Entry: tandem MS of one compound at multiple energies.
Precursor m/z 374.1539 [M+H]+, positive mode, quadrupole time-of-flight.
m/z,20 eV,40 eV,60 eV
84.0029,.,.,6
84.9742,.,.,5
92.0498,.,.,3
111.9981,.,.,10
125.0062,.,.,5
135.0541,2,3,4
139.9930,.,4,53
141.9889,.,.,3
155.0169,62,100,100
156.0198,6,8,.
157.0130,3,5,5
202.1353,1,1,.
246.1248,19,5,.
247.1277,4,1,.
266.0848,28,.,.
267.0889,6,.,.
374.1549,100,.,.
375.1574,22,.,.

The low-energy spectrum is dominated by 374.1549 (C19H24N3O3S+), the high-energy spectrum by 155.0169 (C7H7O2S+).
- For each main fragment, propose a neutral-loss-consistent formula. 266.0848 C13H16NO3S+, 246.1248 C13H16N3O2+, 155.0169 C7H7O2S+
- Anyone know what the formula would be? C19H23N3O3S
- Any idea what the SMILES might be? COc1cc(C)sc1C(=O)N1CCCC(C(=O)Nc2ccc(C)cn2)C1
